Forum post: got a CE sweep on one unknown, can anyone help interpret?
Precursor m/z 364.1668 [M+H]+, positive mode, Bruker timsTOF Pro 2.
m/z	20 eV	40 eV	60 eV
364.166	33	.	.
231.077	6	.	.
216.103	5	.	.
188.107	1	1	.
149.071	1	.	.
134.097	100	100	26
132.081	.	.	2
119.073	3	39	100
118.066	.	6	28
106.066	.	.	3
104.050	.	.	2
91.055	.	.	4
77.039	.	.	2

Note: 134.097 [C9H12N+] is the top peak at low CE, replaced by 119.073 [C8H9N+] once the energy is high.
Top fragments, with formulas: 134.097 C9H12N+; 119.073 C8H9N+; 118.066 C8H8N+
State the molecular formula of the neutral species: C21H21N3O3
Structure, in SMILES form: CCc1ccccc1N1CC(C(=O)N2CC(=O)Nc3ccccc32)CC1=O
